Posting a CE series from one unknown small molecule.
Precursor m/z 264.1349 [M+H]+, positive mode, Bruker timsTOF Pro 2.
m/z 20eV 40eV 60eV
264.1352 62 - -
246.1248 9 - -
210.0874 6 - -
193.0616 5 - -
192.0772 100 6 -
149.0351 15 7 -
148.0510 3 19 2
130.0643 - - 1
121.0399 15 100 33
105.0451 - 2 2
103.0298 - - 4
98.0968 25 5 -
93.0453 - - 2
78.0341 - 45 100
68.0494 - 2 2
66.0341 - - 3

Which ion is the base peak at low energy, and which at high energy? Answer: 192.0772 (C9H10N3O2+) and 78.0341 (C5H4N+), respectively.
FRAGMENTS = 192.0772 C9H10N3O2+; 149.0351 C7H5N2O2+; 148.0510 C7H6N3O+; 121.0399 C6H5N2O+; 98.0968 C6H12N+; 78.0341 C5H4N+
FORMULA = C13H17N3O3
SMILES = CCC1CN(C(=O)c2ccc(C(N)=O)cn2)CCO1
NAME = 6-(2-ethylmorpholine-4-carbonyl)pyridine-3-carboxamide
